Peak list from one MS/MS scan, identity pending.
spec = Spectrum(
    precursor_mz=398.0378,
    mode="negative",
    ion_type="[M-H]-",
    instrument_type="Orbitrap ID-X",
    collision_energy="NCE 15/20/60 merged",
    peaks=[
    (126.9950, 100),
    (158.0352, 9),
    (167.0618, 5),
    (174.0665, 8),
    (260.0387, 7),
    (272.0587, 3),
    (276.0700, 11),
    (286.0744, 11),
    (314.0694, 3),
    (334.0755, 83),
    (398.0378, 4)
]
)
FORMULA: C16H15ClFN3O4S
SMILES: CN1c2cc(F)c(NC(=O)COc3ccc(Cl)cc3)cc2N(C)S1(=O)=O
